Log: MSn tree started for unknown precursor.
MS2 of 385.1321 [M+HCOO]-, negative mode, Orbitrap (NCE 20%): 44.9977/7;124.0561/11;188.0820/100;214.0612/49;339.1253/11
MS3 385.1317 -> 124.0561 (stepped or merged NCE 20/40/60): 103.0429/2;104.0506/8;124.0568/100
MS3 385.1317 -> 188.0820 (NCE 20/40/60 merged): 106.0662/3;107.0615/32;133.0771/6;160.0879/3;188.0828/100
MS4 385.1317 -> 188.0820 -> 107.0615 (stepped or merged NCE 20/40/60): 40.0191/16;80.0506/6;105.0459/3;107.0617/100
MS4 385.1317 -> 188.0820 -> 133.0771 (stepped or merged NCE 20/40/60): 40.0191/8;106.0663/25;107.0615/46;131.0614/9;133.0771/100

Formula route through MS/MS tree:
C19H18FN4O4- -(C12H11N3O4)-> C7H7FN-
C19H18FN4O4- -(C9H8FNO3)-> C10H10N3O- -(C2HNO)-> C8H9N2-
{"formula": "C18H17FN4O2", "smiles": "Cc1ccn2c(=O)c(NC(=O)Nc3ccc(C)c(F)c3)c(C)nc2c1"}
